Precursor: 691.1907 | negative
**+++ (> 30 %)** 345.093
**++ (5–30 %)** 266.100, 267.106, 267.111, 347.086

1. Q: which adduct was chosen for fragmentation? [2M-H]-
2. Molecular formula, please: C17H18N2O4S
3. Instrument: Bruker timsTOF Pro 2
4. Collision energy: 40 eV
5. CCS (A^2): 265.2
